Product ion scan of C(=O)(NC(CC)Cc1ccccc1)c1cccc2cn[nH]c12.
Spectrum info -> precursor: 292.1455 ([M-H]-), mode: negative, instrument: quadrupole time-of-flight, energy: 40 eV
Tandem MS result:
strong (>30%): 117.045 [C7H5N2-]
medium (5-30%): 91.054 [C7H7-] 142.041 [C8H4N3-] 160.052 [C8H6N3O-] 186.067 [C10H8N3O-] 200.082 [C11H10N3O-]
weak (<5%): 115.030 [C7H3N2-] 235.087
